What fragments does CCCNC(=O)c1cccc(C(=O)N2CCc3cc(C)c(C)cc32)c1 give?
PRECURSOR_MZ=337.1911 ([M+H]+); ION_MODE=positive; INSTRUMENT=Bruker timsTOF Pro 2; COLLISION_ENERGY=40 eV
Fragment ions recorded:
92.0499,7
120.0447,17
133.0288,12
146.0968,3
162.0920,19
190.0868,100
235.0995,3
337.1919,3
CCS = 192.0
